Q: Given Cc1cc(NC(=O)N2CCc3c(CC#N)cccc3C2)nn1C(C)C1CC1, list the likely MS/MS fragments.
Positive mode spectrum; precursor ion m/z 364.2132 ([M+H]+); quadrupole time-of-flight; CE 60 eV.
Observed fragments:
96.0561	15
115.0547	8
116.0627	7
117.0706	25
124.0512	100
127.0550	5
128.0628	13
129.0705	66
130.0679	14
131.0737	38
136.0510	6
141.0579	4
144.0814	30
146.0973	39
154.0662	4
156.0816	18
157.0534	3
159.0686	5
172.0766	4
173.1081	20
